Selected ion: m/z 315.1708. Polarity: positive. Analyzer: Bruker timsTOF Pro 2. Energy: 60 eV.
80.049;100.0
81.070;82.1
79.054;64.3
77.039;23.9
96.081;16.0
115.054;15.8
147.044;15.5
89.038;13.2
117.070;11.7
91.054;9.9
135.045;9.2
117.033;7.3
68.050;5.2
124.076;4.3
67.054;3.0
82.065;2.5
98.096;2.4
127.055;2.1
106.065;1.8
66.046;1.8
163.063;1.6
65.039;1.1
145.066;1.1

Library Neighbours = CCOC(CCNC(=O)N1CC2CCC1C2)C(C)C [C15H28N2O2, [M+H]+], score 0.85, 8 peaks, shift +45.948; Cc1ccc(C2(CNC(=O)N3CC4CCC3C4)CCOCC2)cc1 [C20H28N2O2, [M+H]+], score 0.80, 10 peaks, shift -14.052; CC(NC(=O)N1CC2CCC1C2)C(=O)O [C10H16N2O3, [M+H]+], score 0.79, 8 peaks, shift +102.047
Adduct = [M+H]+
Formula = C18H22N2O3
Smiles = O=C(NCC1(c2ccc3c(c2)OCO3)CC1)N1CC2CCC1C2
